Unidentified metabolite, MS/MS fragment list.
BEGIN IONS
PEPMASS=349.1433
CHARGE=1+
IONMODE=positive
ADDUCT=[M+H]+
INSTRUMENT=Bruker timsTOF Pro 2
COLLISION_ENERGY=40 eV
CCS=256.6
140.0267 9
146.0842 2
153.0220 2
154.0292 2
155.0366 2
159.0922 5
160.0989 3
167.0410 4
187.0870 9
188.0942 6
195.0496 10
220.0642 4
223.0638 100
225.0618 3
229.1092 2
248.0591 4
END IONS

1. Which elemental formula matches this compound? C17H21ClN4O2
2. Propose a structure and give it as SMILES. C(Nc1cc(N2CCCC2=O)ccc1Cl)c1noc(CCCC)n1
